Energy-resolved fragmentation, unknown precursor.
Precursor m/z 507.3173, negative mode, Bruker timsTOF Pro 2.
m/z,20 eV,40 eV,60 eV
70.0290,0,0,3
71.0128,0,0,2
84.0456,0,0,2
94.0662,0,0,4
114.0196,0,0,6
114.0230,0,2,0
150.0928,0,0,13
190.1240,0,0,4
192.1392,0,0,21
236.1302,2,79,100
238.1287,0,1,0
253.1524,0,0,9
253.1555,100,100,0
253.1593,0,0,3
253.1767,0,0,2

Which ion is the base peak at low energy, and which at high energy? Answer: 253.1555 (C13H21N2O3-) and 236.1302 (C13H18NO3-), respectively.
{"adduct": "[2M-H]-", "fragments": "253.1555 C13H21N2O3-, 236.1302 C13H18NO3-, 192.1392 C12H18NO-, 150.0928 C9H12NO-", "formula": "C13H22N2O3", "smiles": "C(C(=O)N1CC2(CCCC2)CC1C)C(N)C(=O)O", "name": "(2S)-2-amino-4-{3-methyl-2-azaspiro[4.4]nonan-2-yl}-4-oxobutanoic acid"}
